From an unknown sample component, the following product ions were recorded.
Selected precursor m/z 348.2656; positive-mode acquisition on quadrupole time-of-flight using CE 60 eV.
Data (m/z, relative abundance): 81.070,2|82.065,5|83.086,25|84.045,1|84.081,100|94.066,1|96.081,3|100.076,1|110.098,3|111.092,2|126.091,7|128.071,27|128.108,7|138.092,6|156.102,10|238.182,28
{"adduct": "[M+H]+", "neutral_mass": "347.2573", "precursor_ion": "C20H34N3O2+", "fragments": "238.182 C14H24NO2+, 156.102 C8H14NO2+, 138.092 C8H12NO+, 128.108 C7H14NO+, 128.071 C6H10NO2+, 126.091 C7H12NO+, 84.081 C5H10N+, 83.086 C6H11+", "formula": "C20H33N3O2", "groups": "amide, piperidine, imidazole", "smiles": "CC(C)c1nccn1CCC(=O)N1CCC(OC2CCCCC2)CC1"}
